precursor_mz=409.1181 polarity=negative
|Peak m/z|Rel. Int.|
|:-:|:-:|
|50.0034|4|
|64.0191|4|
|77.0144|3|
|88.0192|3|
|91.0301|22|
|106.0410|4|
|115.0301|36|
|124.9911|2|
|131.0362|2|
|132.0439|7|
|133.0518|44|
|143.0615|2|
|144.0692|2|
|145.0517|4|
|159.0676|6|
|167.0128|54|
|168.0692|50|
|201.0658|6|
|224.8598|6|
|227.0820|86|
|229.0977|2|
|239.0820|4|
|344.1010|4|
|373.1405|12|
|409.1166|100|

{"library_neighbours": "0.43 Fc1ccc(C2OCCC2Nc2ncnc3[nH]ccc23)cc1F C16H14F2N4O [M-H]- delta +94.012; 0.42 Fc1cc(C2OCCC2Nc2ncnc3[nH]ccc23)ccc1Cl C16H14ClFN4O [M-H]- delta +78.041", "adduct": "[M-H]-", "formula": "C20H19ClN6O2", "precursor_ion": "C20H18ClN6O2-", "fragments": "373.1405 C20H17N6O2-, 344.1010 C18H12N6O2-, 168.0692 C11H8N2-, 167.0128 C6H4ClN4-, 159.0676 C8H7N4-, 133.0518 C6H5N4-, 132.0439 C6H4N4-, 115.0301 C7H3N2-", "neutral_losses": "ClH (hydrogen chloride) to 373.1405", "rdbe": "14", "groups": "ester, methoxy, benzene ring, piperidine, imidazole, pyrimidine, aryl chloride", "smiles": "COC(=O)c1ccc2nc(C3CCN(c4ncnc5[nH]cc(Cl)c45)CC3)[nH]c2c1", "instrument": "Orbitrap ID-X, MSn scans merged into one pseudo-MS2", "collision_energy": "stepped or merged NCE 20/40/45/60"}
